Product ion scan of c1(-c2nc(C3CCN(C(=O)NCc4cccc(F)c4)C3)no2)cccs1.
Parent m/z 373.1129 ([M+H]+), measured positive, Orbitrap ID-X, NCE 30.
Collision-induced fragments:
# +++ (>30%)
110.9897 222.0695 [C10H12N3OS+] 248.0486 [C11H10N3O2S+]
# ++ (5-30%)
109.0447 [C7H6F+] 194.0380 [C8H8N3OS+] 205.0430 [C10H9N2OS+]
# + (<5%)
95.0602 [C5H7N2+] 110.0346 113.0707 [C5H9N2O+] 146.0837 [C9H10N2+] 176.0277 [C8H6N3S+] 219.0222 [C10H7N2O2S+]
